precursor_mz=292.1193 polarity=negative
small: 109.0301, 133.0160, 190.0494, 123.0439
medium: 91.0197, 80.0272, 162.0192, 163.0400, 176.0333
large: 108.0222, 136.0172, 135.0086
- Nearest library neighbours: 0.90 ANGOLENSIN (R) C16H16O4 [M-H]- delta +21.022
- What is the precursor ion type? [M-H]-
- Possible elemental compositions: C15H19NO5 (+0.9 ppm), C10H20ClF4N3 (-5.5 ppm), C6H18F3N7OS (+6.9 ppm); 23 CHNOPSFCl formulas within 10 ppm
- Molecular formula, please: C15H19NO5
- Calculated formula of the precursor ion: C15H18NO5-
- Key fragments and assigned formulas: 136.0172 C10H2N-; 135.0086 C7H3O3-; 108.0222 C6H4O2-
- Annotation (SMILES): COc1ccc(C(=O)N(CC(C)C(=O)O)C2CC2)c(O)c1
- Instrument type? Bruker timsTOF Pro 2
- Collision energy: 60 eV
- Collision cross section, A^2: 167.2
